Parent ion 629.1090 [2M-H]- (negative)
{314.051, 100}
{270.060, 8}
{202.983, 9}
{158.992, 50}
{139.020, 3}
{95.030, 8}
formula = C13H14FNO5S
fragments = 314.051 C13H13FNO5S-, 270.060 C12H13FNO3S-, 202.983 C7H4FO4S-, 158.992 C6H4FO2S-, 95.030 C6H4F-
smiles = O=C(O)c1ccc(S(=O)(=O)N2CC(O)(C3CC3)C2)c(F)c1
instrument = Bruker timsTOF Pro 2
collision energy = 40 eV
ccs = 227.8
